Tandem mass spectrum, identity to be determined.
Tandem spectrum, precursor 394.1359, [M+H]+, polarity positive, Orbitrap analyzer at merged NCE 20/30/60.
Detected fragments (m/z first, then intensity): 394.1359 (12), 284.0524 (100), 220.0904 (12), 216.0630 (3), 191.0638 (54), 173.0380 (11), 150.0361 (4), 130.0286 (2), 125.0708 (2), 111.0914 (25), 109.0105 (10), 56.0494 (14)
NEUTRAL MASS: 393.1293
PRECURSOR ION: C17H24N5O2S2+
FORMULA: C17H23N5O2S2
SMILES: Cc1nn(CCNS(=O)(=O)c2c(C)nn(C)c2C)c(C)c1-c1ccsc1
